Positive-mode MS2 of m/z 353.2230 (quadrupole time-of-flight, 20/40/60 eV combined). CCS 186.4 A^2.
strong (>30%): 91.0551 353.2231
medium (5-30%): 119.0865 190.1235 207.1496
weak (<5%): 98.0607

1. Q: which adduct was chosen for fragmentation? [M+H]+
2. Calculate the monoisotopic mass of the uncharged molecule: 352.2151
3. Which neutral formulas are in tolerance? C22H28N2O2 (+1.8 ppm), C15H25FN8O (+6.2 ppm), C19H29F5 (-9.1 ppm); 32 CHNOPSFCl formulas within 10 ppm
4. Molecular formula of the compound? C22H28N2O2
5. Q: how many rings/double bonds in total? 10
6. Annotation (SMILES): CCC(C(=O)NCC1CN(Cc2ccccc2)CCO1)c1ccccc1
